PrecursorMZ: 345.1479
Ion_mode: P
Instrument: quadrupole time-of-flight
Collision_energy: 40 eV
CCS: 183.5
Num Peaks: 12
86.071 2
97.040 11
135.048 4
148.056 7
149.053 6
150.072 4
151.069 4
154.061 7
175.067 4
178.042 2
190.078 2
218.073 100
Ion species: [M+H]+
Which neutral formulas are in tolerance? C13H26FO7P (+1.8 ppm), C8H19ClF2N10O (+1.8 ppm), C16H17FN6O2 (+2.7 ppm); 72 CHNOPSFCl formulas within 10 ppm
Neutral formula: C16H17FN6O2
Write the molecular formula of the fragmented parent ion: C16H18FN6O2+
Which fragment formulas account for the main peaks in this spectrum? 218.073 C11H9FN3O+, 175.067 C10H8FN2+, 154.061 C6H8N3O2+, 97.040 C4H5N2O+
Which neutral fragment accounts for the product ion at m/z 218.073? C5H9N3O
Which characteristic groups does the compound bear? urea, benzene ring, pyrazole, aryl fluoride
Identify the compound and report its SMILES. Cc1cc(NC(=O)N(C)Cc2noc(C)n2)nn1-c1cccc(F)c1
